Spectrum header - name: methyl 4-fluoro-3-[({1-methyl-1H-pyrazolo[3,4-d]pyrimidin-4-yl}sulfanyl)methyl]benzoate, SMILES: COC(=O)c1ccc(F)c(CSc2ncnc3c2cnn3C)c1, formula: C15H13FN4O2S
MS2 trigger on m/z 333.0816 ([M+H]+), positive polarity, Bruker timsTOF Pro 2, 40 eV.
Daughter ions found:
- big peaks [>30%]: 137.0400 167.0507
- mid-size peaks [5-30%]: 109.0452
- small peaks [<5%]: 83.0298 108.0372 136.0319
